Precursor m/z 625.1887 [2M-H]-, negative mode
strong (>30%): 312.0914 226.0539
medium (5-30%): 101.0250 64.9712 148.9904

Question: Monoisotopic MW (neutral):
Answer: 313.0984
Question: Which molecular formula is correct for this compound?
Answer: C14H19NO5S
Question: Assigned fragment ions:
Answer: 312.0914 C14H18NO5S-; 226.0539 C10H12NO3S-; 64.9712 HO2S-
Question: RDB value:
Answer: 6
Question: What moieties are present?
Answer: carboxylic acid, methoxy, sulfonamide, benzene ring
Question: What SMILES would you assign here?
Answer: COc1ccc2c(c1)CN(S(=O)(=O)CCCC(=O)O)CC2
Question: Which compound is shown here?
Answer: 4-[(7-methoxy-1,2,3,4-tetrahydroisoquinolin-2-yl)sulfonyl]butanoic acid
Question: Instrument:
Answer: Bruker timsTOF Pro 2
Question: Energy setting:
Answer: stepped 20/40/60 eV
Question: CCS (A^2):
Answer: 229.6
